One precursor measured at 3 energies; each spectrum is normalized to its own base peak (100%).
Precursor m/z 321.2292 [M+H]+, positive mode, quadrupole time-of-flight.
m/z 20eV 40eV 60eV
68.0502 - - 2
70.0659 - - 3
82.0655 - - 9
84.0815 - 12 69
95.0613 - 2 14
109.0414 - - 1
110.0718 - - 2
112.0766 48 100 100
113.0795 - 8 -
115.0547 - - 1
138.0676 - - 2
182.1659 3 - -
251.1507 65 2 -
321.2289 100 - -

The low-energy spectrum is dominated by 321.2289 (C17H29N4O2+), the high-energy spectrum by 112.0766 (C6H10NO+).
Fragments	251.1507 C12H19N4O2+; 112.0766 C6H10NO+; 95.0613 C5H7N2+; 84.0815 C5H10N+
Formula	C17H28N4O2
Smiles	CCc1c(NC(=O)C2CCCC(=O)N2C)cnn1C(CC)CC
